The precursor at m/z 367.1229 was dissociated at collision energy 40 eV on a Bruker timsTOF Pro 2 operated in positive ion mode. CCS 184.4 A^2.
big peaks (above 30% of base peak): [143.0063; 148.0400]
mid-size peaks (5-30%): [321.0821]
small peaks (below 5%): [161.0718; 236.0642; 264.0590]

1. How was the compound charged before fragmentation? [M+H]+
2. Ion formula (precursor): C18H21ClFN2O3+
3. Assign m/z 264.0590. C14H12ClFNO+
4. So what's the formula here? C18H20ClFN2O3
5. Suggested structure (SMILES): CCOC(=O)c1[nH]c(C)c(C(=O)N(C)Cc2c(F)cccc2Cl)c1C
